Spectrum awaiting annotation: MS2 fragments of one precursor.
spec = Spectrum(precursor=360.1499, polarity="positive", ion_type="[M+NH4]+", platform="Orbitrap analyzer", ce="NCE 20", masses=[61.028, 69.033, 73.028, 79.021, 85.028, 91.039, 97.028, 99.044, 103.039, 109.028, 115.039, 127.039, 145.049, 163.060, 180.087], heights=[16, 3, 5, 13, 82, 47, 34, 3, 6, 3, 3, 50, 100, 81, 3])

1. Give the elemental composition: C12H22O11
2. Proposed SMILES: O=CC(O)C(O)C(O)C(O)COC1OC(CO)C(O)C(O)C1O
3. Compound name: Melibiose, pure
